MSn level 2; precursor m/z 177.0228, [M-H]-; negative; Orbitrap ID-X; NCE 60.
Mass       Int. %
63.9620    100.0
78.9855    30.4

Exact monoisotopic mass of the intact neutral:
178.0300
Assigned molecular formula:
C6H10O4S
Precursor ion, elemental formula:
C6H9O4S-
Give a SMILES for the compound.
S1(=O)(=O)CCC(C(=O)O)CC1
